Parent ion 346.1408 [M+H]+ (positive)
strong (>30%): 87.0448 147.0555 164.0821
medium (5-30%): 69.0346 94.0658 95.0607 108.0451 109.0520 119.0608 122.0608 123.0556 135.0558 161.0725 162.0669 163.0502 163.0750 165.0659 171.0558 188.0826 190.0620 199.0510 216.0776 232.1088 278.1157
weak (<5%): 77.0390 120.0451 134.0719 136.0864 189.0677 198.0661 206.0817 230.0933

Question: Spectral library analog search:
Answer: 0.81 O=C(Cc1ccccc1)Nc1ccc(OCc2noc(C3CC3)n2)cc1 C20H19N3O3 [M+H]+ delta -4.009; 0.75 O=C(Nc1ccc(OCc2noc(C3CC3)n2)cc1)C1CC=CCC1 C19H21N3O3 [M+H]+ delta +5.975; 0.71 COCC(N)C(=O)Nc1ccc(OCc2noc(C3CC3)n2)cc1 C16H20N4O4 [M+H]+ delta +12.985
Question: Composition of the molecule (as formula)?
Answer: C17H19N3O5
Question: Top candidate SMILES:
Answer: O=C(Nc1ccc(OCc2noc(C3CC3)n2)cc1)C1COCCO1
Question: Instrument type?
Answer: Bruker timsTOF Pro 2
Question: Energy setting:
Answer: 40 eV
Question: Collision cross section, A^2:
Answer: 183.7
